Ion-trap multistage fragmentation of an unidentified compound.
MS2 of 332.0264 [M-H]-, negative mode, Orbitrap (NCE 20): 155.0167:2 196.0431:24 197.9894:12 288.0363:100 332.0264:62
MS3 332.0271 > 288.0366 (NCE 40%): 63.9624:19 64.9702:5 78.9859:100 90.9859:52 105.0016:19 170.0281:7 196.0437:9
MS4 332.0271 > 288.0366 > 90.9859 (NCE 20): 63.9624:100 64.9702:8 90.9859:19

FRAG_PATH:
C12H14NO6S2- -(CO2)-> C11H14NO4S2- -(C9H11NO2S)-> C2H3O2S-
1. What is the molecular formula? C12H15NO6S2
2. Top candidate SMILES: Cc1cc(C(=O)O)ccc1S(=O)(=O)N1CCS(=O)(=O)CC1
